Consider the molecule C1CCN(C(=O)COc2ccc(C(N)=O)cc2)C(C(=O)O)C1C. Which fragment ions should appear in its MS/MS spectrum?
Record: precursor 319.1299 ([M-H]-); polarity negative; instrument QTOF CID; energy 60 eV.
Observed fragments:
93.035: 1000 [C6H5O-] | 118.031: 699 [C7H4NO-] | 136.041: 325 [C7H6NO2-]
